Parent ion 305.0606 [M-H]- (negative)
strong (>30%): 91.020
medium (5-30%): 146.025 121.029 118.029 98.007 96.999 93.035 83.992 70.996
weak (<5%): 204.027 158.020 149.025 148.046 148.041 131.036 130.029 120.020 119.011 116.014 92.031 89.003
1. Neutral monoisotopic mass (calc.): 306.0674
2. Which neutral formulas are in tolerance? C14H14N2O4S (+1.5 ppm), C17H11ClN4 (+2.1 ppm), C10H18F3O3PS (+4.1 ppm), C10H13F2N4O3P (-4.8 ppm), C8H19ClN2O6S (+8.6 ppm); 71 CHNOPSFCl formulas within 10 ppm
3. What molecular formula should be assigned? C14H14N2O4S
4. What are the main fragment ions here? 146.025 C8H4NO2-, 121.029 C7H5O2-, 118.029 C7H4NO-, 98.007 C4H4NS-, 96.999 C4H3NS-, 93.035 C6H5O-, 91.020 C6H3O-, 83.992 C3H2NS-
5. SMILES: O=C(NC(CO)Cc1cncs1)c1ccc2c(c1)OCO2
6. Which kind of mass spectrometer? Bruker timsTOF Pro 2
7. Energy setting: 60 eV
8. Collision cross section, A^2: 170.3
